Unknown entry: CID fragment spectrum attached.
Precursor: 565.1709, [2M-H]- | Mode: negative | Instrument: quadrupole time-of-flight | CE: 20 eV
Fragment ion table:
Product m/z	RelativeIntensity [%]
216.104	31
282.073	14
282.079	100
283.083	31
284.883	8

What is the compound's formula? C13H17NO4S
In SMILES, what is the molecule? O=C(NCCc1ccccc1O)C1CCS(=O)(=O)C1
